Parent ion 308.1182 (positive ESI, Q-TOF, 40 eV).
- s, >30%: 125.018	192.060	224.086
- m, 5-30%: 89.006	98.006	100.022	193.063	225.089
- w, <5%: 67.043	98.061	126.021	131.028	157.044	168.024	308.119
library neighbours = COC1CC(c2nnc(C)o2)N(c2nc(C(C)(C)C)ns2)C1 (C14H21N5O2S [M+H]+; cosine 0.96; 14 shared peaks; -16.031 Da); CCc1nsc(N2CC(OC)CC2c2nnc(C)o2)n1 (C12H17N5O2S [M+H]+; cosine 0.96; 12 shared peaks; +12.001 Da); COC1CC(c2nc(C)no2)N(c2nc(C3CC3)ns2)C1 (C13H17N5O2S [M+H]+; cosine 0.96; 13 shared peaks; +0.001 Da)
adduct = [M+H]+
candidate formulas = C13H17N5O2S (+2.0 ppm), C12H19ClFN3O3 (+3.3 ppm), C12H19ClF5N (-5.5 ppm), C9H17N5O7 (-6.1 ppm), C14H18N3O3P (+7.6 ppm); 41 CHNOPSFCl formulas within 10 ppm
formula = C13H17N5O2S
fragments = 224.086 C10H14N3OS+; 192.060 C9H10N3S+; 125.018 C5H5N2S+
smiles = COC1CC(c2nnc(C)o2)N(c2nc(C3CC3)ns2)C1
name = 2-[(2R,4S)-1-(3-cyclopropyl-1,2,4-thiadiazol-5-yl)-4-methoxypyrrolidin-2-yl]-5-methyl-1,3,4-oxadiazole
